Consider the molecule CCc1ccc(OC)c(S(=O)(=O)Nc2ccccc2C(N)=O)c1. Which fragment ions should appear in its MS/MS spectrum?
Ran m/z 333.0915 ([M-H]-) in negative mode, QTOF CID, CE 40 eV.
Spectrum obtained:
INTENSE:
210.0924
MODERATE:
91.0427 [C6H5N-]; 117.0459 [C7H5N2-]; 134.0484 [C7H6N2O-]; 235.0872; 236.0946; 253.0978; 254.1052; 274.0542 [C14H12NO3S-]; 290.0858 [C15H16NO3S-]; 315.0802 [C16H15N2O3S-]; 333.0905 [C16H17N2O4S-]
FAINT:
132.0330; 136.0538; 195.0689; 301.0648 [C15H13N2O3S-]
Collision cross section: 174.0
